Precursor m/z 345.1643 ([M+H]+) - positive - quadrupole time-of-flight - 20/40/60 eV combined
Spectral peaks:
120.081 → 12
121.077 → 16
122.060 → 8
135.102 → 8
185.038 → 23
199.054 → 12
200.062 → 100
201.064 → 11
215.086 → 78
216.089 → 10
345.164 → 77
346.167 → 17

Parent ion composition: C19H25N2O2S+. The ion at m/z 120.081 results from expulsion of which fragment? C11H15NO2S. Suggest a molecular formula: C19H24N2O2S. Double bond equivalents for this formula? 9. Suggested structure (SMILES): Cc1ccc(S(=O)(=O)NC2(c3ccccc3)CCC2)cc1N(C)C. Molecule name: 3-(dimethylamino)-4-methyl-N-(1-phenylcyclobutyl)benzene-1-sulfonamide.
